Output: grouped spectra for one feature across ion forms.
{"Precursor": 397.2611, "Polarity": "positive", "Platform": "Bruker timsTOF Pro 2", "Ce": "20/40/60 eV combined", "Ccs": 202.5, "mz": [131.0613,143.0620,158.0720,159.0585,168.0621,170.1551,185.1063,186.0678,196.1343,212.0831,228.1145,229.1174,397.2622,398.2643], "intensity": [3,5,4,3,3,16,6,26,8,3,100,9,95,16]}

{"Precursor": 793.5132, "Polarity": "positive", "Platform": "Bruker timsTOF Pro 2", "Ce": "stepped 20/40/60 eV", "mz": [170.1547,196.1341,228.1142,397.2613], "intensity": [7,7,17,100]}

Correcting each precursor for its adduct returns 396.2538 from 397.2611 as [M+H]+, 396.2530 from 793.5132 as [2M+H]+.
{"formula": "C23H32N4O2", "fragments": "from the [M+H]+ precursor, 228.1145 C13H14N3O+; 196.1343 C11H18NO2+; 186.0678 C10H8N3O+; 170.1551 C10H20NO+; 143.0620 C9H7N2+", "name": "3-(oxan-2-yl)-N-[1-phenyl-5-(propan-2-yl)-1H-pyrazol-4-yl]piperidine-1-carboxamide", "smiles": "C1CC(C2CCCCO2)CN(C(=O)Nc2cnn(-c3ccccc3)c2C(C)C)C1"}
